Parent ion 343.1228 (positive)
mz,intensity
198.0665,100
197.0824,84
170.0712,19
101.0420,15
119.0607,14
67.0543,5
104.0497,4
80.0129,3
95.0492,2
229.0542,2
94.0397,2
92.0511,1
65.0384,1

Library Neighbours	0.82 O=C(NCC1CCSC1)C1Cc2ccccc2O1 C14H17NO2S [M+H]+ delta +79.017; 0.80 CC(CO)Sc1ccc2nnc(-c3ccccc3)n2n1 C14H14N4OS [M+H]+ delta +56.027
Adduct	[M+H]+
Formula	C17H18N4O2S
Fragments	197.0824 C11H9N4+, 101.0420 C5H9S+, 67.0543 C5H7+
Smiles	CCCCC(Sc1ccc2nnc(-c3ccccc3)n2n1)C(=O)O
Instrument	Bruker timsTOF Pro 2
Collision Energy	40 eV
Ccs	179.5
